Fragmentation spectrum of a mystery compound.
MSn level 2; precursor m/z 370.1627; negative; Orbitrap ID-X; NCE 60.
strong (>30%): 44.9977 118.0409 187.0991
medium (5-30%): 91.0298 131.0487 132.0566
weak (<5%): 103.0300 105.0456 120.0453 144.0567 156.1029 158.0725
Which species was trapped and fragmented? [M+HCOO]-
Which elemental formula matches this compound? C16H19N7O
In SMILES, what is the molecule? CCn1cc(NC(=O)N2CCN(c3ccc(C#N)cn3)CC2)cn1
Name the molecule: 4-(5-cyanopyridin-2-yl)-N-(1-ethyl-1H-pyrazol-4-yl)piperazine-1-carboxamide
